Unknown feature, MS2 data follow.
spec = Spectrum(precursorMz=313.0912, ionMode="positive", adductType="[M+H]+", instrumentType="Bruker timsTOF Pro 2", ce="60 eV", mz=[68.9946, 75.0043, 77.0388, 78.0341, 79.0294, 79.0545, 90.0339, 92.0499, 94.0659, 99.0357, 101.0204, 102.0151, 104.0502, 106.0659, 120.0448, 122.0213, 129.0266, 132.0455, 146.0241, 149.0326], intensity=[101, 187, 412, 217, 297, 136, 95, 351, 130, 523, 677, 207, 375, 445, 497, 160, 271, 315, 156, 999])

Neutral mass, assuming [M+H]+: 313.0912 - 1.0073 = 312.0839 Da.
For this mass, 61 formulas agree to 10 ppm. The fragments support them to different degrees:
C14H15F2N2O2P 0.0 ppm, 96%
C13H11F3N4O2 +1.6 ppm, 100%
C10H12F4N4O3 -2.0 ppm, 98%
C11H16F3N2O3P -3.7 ppm, 98%
C8H12ClF3N8 +4.4 ppm, 100%
Fragment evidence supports C13H11F3N4O2 and C8H12ClF3N8 equally; accepted formula C13H11F3N4O2 at +1.6 ppm with RDBE 9.
Formulas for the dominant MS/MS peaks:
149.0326 C5H4F3N2+, loss of C8H8N2O2
120.0448 C7H6NO+, loss of C6H6F3N3O
102.0151 C4H2F2N+, loss of C9H10FN3O2
99.0357 C4H4FN2+, loss of C9H8F2N2O2
92.0499 C6H6N+, loss of C7H6F3N3O2
79.0294 C4H3N2+, loss of C9H9F3N2O2
77.0388 C6H5+, loss of C7H7F3N4O2; phenyl
Structural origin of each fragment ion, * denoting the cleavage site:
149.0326 *Cn1ccc(C(F)(F)F)n1
120.0448 *c1ccc(C(N)=O)cc1
92.0499 *Nc1ccc(*)cc1
79.0294 *Cn1ccc(*)n1
Verdict: 4-{2-[3-(trifluoromethyl)-1H-pyrazol-1-yl]acetamido}benzamide, formula C13H11F3N4O2, SMILES NC(=O)c1ccc(NC(=O)Cn2ccc(C(F)(F)F)n2)cc1.
